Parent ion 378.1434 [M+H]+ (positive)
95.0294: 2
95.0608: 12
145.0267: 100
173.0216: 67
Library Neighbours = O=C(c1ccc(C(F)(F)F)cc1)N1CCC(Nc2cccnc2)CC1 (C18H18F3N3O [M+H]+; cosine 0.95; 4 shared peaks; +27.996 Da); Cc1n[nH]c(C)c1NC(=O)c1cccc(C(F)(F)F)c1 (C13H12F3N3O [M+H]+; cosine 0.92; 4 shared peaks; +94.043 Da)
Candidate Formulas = C11H20ClF4N7O (+1.9 ppm), C14H24N3O7P (+2.5 ppm), C19H18F3N3O2 (+2.7 ppm), C11H23ClF3N7S (-4.0 ppm), C22H15N7 (-7.3 ppm); 104 CHNOPSFCl formulas within 10 ppm
Formula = C19H18F3N3O2
Fragments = 173.0216 C8H4F3O+, 145.0267 C7H4F3+, 95.0608 C5H7N2+
Groups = amide, benzene ring, pyridine, piperidine, trifluoromethyl
Smiles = C1CC(C(=O)Nc2cccnc2)CCN1C(=O)c1ccc(C(F)(F)F)cc1
Instrument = Bruker timsTOF Pro 2
Collision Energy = 60 eV
Ccs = 189.1
